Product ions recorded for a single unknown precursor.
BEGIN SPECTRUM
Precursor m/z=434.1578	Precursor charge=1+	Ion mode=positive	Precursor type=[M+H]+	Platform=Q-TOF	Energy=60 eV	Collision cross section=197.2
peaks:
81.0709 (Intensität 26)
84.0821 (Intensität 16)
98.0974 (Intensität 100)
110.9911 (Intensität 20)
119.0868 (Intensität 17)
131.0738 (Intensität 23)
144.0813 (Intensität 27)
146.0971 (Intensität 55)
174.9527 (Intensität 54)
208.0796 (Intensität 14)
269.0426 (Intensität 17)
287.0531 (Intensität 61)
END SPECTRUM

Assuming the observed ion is [M+H]+, M is 434.1578 - 1.0073 = 433.1505 Da.
Against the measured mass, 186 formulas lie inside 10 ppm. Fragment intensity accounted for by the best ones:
C18H28FN3O4S2 0.0 ppm, 100%
C19H32NO4PS2 -1.2 ppm, 100%
C20H32ClNO3S2 -1.6 ppm, 100%
C18H26ClF2N5OS -2.2 ppm, 100%
C21H27N3O3S2 +2.6 ppm, 100%
Rather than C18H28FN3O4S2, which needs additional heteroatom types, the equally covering C21H27N3O3S2 is selected (+2.6 ppm, RDBE 10).
Can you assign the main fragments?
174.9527 C5H3O3S2+, loss of C16H25N3
146.0971 C10H12N+, loss of C11H16N2O3S2
144.0813 C10H10N+, loss of C11H18N2O3S2
131.0738 C9H9N+, loss of C12H19N2O3S2
119.0868 C9H11+, loss of C12H17N3O3S2
110.9911 C5H3OS+, loss of C16H25N3O2S
98.0974 C6H12N+, loss of C15H16N2O3S2
84.0821 C5H10N+, loss of C16H18N2O3S2; tetrahydropyridinium (piperidine type)
81.0709 C6H9+, loss of C15H19N3O3S2
For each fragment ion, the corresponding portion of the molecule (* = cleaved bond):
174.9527 *C(=O)c1sccc1S(*)(=O)=O
146.0971 *N1CCc2cc(C)ccc2C1
144.0813 *N1CCc2cc(C)ccc2C1
131.0738 *c1ccc2c(c1)CCN(*)C2
Pretty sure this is Cc1ccc2c(c1)CCN(S(=O)(=O)c1ccsc1C(=O)NCC1CCCCN1)C2 - formula checks out as C21H27N3O3S2.
